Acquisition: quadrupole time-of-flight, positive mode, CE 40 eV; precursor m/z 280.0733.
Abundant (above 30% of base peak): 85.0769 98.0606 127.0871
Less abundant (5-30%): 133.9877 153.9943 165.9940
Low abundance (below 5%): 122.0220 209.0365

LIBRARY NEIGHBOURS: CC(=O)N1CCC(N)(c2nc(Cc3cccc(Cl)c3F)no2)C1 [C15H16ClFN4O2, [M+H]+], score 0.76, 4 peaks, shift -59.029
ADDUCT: [M+H]+
FORMULA: C10H12F3N3OS
FRAGMENTS: 165.9940 C5H3F3NS+; 153.9943 C4H3F3NS+; 127.0871 C6H11N2O+; 98.0606 C5H8NO+; 85.0769 C4H9N2+
SMILES: O=C1CCN(Cc2nc(C(F)(F)F)cs2)CCN1
